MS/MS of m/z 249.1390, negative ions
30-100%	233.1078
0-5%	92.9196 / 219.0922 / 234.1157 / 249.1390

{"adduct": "[M-H]-", "neutral_mass": "250.1470", "candidate_formulas": "C9H22N4O2S (-0.3 ppm), C7H16F2N8 (-1.3 ppm), C17H18N2 (-2.9 ppm)", "formula": "C17H18N2", "fragments": "233.1078 C16H13N2-", "class": "Benzimidazoles / Phenylbenzimidazoles", "smiles": "c1cc(-c2nc3ccccc3[nH]2)ccc1C(C)(C)C", "instrument": "Orbitrap ID-X", "collision_energy": "NCE 60%"}
